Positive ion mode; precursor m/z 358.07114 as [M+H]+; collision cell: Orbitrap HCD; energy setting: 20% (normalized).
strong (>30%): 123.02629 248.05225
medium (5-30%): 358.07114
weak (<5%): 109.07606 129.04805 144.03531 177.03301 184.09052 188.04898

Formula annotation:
C14H19N3O2S3
Please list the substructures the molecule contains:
sulfonamide, thioether, thiophene, imidazole
Compound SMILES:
Cc1nc(S(=O)(=O)N2CCSC(c3cccs3)CC2)cn1C
